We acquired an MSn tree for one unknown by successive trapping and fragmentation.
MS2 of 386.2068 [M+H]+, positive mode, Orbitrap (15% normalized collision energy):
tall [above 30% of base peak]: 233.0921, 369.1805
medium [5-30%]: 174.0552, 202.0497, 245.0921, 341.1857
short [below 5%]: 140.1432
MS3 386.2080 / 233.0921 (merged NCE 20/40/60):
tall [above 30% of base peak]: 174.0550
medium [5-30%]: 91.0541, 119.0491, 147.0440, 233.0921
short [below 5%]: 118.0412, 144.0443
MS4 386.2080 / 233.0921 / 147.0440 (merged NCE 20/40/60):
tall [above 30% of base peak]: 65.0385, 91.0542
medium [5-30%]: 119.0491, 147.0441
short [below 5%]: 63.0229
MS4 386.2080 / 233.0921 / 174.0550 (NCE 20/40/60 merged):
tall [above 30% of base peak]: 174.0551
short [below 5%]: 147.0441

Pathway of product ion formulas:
C21H28N3O4+, minus C9H15NO gives C12H13N2O3+, minus C3H6N2O gives C9H7O2+
C21H28N3O4+, minus C9H15NO gives C12H13N2O3+, minus C2H5NO gives C10H8NO2+
Question: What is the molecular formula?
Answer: C21H27N3O4
Question: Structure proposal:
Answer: Cc1ccc2c(c1)C(=O)N(CC(=O)N(CCC1CCCCC1)CC(N)=O)C2=O
